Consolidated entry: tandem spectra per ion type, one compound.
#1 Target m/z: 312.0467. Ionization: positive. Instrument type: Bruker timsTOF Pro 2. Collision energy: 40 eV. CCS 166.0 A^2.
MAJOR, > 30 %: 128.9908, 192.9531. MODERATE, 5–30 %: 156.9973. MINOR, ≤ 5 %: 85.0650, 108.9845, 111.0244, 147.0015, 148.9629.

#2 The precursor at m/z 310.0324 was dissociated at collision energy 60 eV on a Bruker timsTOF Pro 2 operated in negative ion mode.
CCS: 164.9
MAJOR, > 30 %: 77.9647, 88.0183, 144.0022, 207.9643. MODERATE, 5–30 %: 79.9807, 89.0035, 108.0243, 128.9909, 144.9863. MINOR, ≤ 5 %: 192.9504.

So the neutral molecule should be 311.0394 from 312.0467 as [M+H]+, 311.0397 from 310.0324 as [M-H]-.
- Elemental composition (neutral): C11H15ClFNO4S
- Top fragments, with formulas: from the [M-H]- precursor, 207.9643 C6H4ClFNO2S-, 128.9909 C6H3ClF-, 79.9807 H2NO2S-, 77.9647 NO2S-
- Molecular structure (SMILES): CC(CO)(CO)CNS(=O)(=O)c1cc(F)cc(Cl)c1
